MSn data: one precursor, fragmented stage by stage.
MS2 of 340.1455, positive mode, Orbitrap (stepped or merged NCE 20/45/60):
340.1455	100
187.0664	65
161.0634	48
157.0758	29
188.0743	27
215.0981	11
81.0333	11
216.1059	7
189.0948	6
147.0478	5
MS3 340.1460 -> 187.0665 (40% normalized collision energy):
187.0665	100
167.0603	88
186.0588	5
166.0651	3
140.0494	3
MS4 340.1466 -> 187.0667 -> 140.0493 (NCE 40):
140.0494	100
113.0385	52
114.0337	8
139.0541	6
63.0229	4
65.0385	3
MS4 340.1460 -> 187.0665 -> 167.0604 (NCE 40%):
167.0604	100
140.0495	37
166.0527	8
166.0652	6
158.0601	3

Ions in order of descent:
C19H19FN3O2+ -(C8H11NO2)-> C11H8FN2+ -(CH2FN)-> C10H6N+
C19H19FN3O2+ -(C8H11NO2)-> C11H8FN2+ -(FH)-> C11H7N2+
- Ionized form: [M+H]+
- Proposed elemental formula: C19H18FN3O2
- Inferred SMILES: C1(C(=O)NCc2ccco2)CCCN1c1ccnc2c(F)cccc12
